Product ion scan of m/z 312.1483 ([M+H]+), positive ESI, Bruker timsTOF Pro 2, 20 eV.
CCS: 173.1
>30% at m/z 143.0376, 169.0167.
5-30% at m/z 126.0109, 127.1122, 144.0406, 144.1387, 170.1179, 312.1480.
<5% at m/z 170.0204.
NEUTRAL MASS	311.1401
PRECURSOR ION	C15H23ClN3O2+
FRAGMENTS	170.1179 C9H16NO2+; 169.0167 C7H6ClN2O+; 144.1387 C8H18NO+; 143.0376 C6H8ClN2+; 127.1122 C8H15O+; 126.0109 C6H5ClN+
FORMULA	C15H22ClN3O2
RDBE	6
GROUPS	urea; pyridine; aryl chloride
SMILES	O=C(NCCCC1CCCCO1)NCc1ccc(Cl)cn1
